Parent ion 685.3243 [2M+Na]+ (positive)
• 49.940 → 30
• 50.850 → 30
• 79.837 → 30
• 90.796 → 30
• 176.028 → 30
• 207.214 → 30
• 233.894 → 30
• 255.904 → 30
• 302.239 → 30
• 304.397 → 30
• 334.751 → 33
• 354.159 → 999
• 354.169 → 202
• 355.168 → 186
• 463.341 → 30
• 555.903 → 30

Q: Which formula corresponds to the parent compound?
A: C21H21N3O
Q: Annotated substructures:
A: lactam; tertiary amine; benzene ring; pyridine
Q: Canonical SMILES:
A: CN(Cc1cccc2cnccc12)C1CCN(c2ccccc2)C1=O
Q: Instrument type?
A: Bruker timsTOF Pro 2
Q: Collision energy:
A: 20 eV
Q: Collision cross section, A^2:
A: 244.2
